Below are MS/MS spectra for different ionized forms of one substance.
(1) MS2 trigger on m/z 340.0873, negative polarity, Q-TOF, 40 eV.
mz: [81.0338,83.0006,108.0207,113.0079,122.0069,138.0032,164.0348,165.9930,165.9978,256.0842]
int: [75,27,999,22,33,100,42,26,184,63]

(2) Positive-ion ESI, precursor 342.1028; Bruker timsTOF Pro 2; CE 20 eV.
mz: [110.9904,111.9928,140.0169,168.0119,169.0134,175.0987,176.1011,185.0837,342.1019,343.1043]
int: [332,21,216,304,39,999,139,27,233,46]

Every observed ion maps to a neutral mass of 341.0946 from 340.0873 as [M-H]-; 341.0955 from 342.1028 as [M+H]+.
1. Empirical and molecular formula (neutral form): C16H15N5O2S
2. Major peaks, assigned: from the [M-H]- precursor, 256.0842 C12H10N5O2-; 165.9978 C7H4NO2S-; 164.0348 C6H4N4O2-; 138.0032 C6H4NOS-; 108.0207 C4H2N3O-
3. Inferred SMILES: O=C(CNC(=O)c1ccsc1)Nc1cnn(Cc2ccncc2)c1
